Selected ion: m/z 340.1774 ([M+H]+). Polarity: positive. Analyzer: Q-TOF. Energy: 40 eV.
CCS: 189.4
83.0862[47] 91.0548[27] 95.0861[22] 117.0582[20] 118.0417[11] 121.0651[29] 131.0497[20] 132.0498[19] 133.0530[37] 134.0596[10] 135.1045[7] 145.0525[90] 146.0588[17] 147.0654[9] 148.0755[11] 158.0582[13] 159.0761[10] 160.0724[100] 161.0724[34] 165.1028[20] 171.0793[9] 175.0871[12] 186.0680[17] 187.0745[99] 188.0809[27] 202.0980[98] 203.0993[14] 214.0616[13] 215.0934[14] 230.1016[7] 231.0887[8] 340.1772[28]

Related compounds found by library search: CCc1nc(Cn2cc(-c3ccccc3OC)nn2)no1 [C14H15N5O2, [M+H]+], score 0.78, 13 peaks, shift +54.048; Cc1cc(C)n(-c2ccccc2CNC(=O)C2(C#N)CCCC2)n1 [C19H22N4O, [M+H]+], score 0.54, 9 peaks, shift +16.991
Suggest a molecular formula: C18H21N5O2
Which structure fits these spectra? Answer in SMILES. COc1ccccc1-c1cn(Cc2noc(C3CCCCC3)n2)nn1
State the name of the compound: 5-cyclohexyl-3-{[4-(2-methoxyphenyl)-1H-1,2,3-triazol-1-yl]methyl}-1,2,4-oxadiazole
